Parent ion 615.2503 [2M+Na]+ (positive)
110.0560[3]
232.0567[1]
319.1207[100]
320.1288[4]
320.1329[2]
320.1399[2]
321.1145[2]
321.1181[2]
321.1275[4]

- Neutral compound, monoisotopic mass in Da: 296.1307
- Write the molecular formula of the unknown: C13H20N4O2S
- Instrument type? Bruker timsTOF Pro 2
- Collision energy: 40 eV
- CCS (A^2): 259.1
